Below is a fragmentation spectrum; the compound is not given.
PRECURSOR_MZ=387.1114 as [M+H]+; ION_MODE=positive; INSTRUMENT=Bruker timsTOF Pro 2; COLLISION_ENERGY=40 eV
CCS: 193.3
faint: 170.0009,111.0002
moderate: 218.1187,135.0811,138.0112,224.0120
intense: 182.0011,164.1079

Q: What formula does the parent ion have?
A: C20H20ClN2O4+
Q: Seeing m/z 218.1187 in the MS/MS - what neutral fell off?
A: C7H4ClNO2
Q: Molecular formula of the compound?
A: C20H19ClN2O4
Q: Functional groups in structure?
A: amide; methoxy; benzene ring; aryl chloride
Q: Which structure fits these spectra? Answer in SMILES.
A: Clc1ccc2c(c1)oc(=O)n2CCC(=O)N1CCc2c(cccc2OC)C1
